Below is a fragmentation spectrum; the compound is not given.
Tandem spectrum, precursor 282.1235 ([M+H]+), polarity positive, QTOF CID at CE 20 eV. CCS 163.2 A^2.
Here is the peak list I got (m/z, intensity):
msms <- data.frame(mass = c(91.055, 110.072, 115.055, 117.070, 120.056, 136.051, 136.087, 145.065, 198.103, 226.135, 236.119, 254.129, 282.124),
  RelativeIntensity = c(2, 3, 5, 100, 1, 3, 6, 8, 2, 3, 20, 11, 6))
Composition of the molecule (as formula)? C16H15N3O2
Structure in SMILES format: Cc1cc(Cc2noc(C3(c4ccccc4)CC3)n2)no1
What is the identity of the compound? 3-[(5-methyl-1,2-oxazol-3-yl)methyl]-5-(1-phenylcyclopropyl)-1,2,4-oxadiazole
